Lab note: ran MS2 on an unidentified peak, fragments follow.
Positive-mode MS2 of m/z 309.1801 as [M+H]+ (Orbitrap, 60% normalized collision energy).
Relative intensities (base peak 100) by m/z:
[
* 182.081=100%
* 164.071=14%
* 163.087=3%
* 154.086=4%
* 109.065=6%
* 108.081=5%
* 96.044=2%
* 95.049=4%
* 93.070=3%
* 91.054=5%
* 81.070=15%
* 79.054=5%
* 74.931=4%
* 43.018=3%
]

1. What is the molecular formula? C16H24N2O4
2. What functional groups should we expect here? amide, alcohol, pyridine
3. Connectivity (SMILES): CCc1[nH]c(=O)c(C(=O)NC2(CCO)CCOCC2)cc1C
